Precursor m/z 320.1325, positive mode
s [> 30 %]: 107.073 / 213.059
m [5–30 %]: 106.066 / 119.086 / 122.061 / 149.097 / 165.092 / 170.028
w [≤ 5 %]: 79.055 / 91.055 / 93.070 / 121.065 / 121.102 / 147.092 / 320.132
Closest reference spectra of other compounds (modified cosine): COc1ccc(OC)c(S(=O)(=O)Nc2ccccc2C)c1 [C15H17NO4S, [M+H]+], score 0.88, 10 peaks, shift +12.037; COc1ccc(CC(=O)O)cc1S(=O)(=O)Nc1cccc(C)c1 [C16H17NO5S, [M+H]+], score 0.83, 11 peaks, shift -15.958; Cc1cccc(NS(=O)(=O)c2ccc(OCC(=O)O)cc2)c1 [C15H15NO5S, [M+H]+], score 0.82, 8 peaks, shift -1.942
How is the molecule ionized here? [M+H]+
Possible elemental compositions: C14H22FNO4S (-0.4 ppm), C10H21N7OS2 (+1.0 ppm), C9H23ClFN5O2S (+2.3 ppm), C17H21NO3S (+3.2 ppm), C13H21NO8 (-4.7 ppm); 40 CHNOPSFCl formulas within 10 ppm
Elemental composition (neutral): C17H21NO3S
Exercise: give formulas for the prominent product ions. 213.059 C10H13O3S+; 170.028 C7H8NO2S+; 149.097 C10H13O+; 107.073 C7H9N+; 106.066 C7H8N+
What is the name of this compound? 2-methoxy-N-(2-methylphenyl)-5-(propan-2-yl)benzene-1-sulfonamide
Best-matching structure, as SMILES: COc1ccc(C(C)C)cc1S(=O)(=O)Nc1ccccc1C
MS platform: Bruker timsTOF Pro 2
Which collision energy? 20 eV
CCS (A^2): 173.5
